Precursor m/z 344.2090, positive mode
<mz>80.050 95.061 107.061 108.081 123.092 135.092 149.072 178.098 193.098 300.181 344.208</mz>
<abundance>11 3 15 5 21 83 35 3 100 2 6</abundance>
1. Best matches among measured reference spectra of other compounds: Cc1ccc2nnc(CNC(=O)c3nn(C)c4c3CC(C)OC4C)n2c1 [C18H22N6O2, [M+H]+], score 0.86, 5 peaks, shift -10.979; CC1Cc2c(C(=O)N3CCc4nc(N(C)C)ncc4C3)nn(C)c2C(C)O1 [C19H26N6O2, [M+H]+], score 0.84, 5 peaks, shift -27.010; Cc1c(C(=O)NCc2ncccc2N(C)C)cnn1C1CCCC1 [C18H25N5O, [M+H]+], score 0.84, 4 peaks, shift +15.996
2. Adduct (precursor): [M+H]+
3. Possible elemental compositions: C13H28F3N5S (-0.1 ppm), C18H25N5O2 (+2.6 ppm), C17H30ClN3O2 (-2.7 ppm); 28 CHNOPSFCl formulas within 10 ppm
4. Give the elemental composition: C18H25N5O2
5. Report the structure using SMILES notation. CCn1cnc2c1CCN(C(=O)c1nn(C)c3c1CC(C)OC3C)C2
6. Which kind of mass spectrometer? Bruker timsTOF Pro 2
7. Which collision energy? 40 eV
8. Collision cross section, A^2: 192.3
